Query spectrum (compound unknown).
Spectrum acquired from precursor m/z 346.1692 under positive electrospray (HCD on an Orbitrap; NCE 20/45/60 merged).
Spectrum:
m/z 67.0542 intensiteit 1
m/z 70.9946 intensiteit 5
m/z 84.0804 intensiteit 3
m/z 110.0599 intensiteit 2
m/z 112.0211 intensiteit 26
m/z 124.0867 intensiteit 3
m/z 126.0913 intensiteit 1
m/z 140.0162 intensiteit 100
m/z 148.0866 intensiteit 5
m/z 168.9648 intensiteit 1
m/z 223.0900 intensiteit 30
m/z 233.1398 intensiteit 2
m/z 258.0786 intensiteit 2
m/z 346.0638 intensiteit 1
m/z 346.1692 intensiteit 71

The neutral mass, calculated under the [M+H]+ assumption, is 346.1692 - 1.0073 = 345.1619 Da.
Mass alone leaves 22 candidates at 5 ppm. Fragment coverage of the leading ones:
C17H23N5OS -1.2 ppm, 98%
C9H25ClFN9S -2.0 ppm, 23%
C12H23F4N5S +2.6 ppm, 21%
C16H27NO5S +2.7 ppm, 77%
C14H24FN5O2S -4.5 ppm, 98%
Result: C17H23N5OS (-1.2 ppm, RDBE 9). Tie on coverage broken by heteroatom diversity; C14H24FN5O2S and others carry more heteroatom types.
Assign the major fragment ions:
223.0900 C11H15N2OS+, loss of C6H9N3
148.0866 C8H10N3+, loss of C9H14N2OS
140.0162 C6H6NOS+, loss of C11H18N4
112.0211 C5H6NS+, loss of C12H18N4O
84.0804 C5H10N+, loss of C12H14N4OS; tetrahydropyridinium (piperidine type)
Candidate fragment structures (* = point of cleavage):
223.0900 *C1CCCN(C(=O)c2sc(C)nc2C)C1
140.0162 *C(=O)c1sc(C)nc1C
112.0211 *c1sc(C)nc1C
84.0804 *C1CCCN(*)C1
Best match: Cc1cnc(N(C)C2CCCN(C(=O)c3sc(C)nc3C)C2)nc1 [C17H23N5OS]
